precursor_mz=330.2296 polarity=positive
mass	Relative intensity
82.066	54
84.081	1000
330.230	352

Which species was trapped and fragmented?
[M+H]+
What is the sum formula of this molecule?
C18H27N5O
double_bond_equivalents:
8
Translate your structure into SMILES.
CN1CCCC1C(=O)N1CCN(c2ncc3c(n2)CCCC3)CC1
MS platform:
Bruker timsTOF Pro 2
Collision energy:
20/40/60 eV combined
CCS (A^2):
189.2
